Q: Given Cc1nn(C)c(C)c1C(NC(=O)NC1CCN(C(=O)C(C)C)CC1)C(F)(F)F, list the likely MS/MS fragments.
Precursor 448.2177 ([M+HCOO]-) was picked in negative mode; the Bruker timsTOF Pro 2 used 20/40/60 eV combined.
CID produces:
#Product m/z	rel_int	label
402.213	100	C18H27F3N5O2-
382.206	73	C18H26F2N5O2-
134.073	47	C7H8N3-
186.085	25	C8H10F2N3-
146.073	15	C8H8N3-
166.078	8	C8H9FN3-
136.088	8	C7H10N3-
448.215	5
CCS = 210.0
